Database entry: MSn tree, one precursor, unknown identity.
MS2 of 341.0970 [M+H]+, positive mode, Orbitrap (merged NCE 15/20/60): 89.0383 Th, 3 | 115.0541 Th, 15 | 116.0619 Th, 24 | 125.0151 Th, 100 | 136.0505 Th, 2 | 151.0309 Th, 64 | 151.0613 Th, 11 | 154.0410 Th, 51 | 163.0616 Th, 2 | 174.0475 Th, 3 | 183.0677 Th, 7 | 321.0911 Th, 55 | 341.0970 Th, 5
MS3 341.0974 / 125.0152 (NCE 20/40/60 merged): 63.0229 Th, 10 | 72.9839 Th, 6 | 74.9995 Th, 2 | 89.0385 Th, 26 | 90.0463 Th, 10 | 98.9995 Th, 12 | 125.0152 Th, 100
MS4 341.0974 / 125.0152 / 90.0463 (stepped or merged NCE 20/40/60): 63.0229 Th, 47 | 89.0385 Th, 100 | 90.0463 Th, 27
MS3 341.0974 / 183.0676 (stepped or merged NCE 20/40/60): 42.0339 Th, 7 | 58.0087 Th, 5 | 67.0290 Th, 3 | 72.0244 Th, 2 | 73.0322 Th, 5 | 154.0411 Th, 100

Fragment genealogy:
C15H16ClF2N4O+, minus C8H10F2N4O gives C7H6Cl+, minus Cl gives C7H6+
C15H16ClF2N4O+, minus C8H8ClF gives C7H8FN4O+
- Provide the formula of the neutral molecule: C15H15ClF2N4O
- Structure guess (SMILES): Cn1ncc(NC(=O)N2CC(c3ccc(Cl)cc3)C2)c1C(F)F
